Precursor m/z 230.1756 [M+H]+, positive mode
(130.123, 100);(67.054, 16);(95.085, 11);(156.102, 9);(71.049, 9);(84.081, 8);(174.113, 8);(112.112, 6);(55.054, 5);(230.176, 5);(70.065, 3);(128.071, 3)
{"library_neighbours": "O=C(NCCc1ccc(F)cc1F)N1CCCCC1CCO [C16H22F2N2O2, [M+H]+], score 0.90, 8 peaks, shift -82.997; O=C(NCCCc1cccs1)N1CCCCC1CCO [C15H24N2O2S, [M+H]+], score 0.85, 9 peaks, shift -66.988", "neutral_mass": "229.1678", "candidate_formulas": "C12H23NO3 (+2.3 ppm)", "formula": "C12H23NO3", "diagnostic_ions": "84.081 = tetrahydropyridinium (piperidine type)", "smiles": "CCC(C)OC(=O)N1CCCCC1CCO", "name": "Icaridin", "instrument": "Orbitrap ID-X", "collision_energy": "stepped or merged NCE 15/20/60"}
